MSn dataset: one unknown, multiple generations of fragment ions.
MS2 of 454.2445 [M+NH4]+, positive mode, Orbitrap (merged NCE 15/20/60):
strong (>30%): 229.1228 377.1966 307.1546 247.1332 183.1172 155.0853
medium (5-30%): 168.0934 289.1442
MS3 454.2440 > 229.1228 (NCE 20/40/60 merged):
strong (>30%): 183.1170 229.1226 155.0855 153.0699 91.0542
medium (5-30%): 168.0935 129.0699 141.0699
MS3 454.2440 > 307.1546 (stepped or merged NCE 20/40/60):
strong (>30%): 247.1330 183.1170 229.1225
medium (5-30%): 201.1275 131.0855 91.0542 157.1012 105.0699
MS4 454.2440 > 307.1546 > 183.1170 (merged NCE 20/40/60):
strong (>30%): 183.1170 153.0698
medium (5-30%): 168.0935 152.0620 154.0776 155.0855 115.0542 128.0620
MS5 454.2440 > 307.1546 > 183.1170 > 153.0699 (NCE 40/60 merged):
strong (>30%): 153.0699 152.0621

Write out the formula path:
C23H36NO8+ -(C8H19NO6)-> C15H17O2+
C23H36NO8+ -(C6H13NO3)-> C17H23O5+
formula: C23H32O8
class: Prenol lipids / Terpene lactones
np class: Terpenoids / Sesquiterpenoids
smiles: C=C1C(=O)OC2CC(COC(=O)C(C)C)=C(C(C)CCCOC(C)=O)C(OC(C)=O)C12
